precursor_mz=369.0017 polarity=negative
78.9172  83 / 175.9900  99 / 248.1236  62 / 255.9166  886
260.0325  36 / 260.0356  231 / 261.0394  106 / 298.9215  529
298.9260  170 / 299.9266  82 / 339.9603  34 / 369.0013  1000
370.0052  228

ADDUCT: [M-H]-
FORMULA: C15H16BrClN2O2
PRECURSOR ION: C15H15BrClN2O2-
FRAGMENTS: 339.9603 C13H10BrClN2O2-; 298.9215 C10H5BrClN2O2-; 260.0356 C13H9ClN2O2-; 255.9166 C9H4BrClNO-; 175.9900 C9H3ClNO-; 78.9172 Br-
RDBE: 8
SMILES: CCC(C)(C)NC(=O)c1c[nH]c2c(Cl)cc(Br)cc2c1=O
INSTRUMENT: Bruker timsTOF Pro 2
COLLISION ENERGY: 40 eV
CCS: 177.0
